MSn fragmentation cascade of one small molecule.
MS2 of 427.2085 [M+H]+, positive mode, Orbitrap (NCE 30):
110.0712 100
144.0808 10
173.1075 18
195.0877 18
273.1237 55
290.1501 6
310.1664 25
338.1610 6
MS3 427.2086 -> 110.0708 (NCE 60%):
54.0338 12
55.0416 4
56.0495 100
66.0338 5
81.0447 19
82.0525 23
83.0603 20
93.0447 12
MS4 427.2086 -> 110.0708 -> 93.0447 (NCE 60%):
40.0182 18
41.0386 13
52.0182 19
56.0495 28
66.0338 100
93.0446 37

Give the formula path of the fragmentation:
C21H27N6O4+ -(C16H19N3O4)-> C5H8N3+ -(H3N)-> C5H5N2+
formula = C21H26N6O4
smiles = C(=O)(NC(Cc1c(C)[nH]c2ccccc12)C(=O)NC(C)C(=O)O)C(N)Cc1cnc[nH]1
name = His-[D-2-ME-Trp]-Ala
